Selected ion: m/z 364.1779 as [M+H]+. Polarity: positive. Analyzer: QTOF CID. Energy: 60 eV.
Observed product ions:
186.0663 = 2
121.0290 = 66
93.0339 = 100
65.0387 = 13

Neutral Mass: 363.1695
Precursor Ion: C20H22N5O2+
Fragments: 121.0290 C7H5O2+, 93.0339 C6H5O+, 65.0387 C5H5+
Formula: C20H21N5O2
Rdbe: 13
Groups: amide, benzene ring, pyrazole
Smiles: Cc1ccc(-n2nccc2NC(=O)c2cccc(OC3CCCC3)c2)nn1
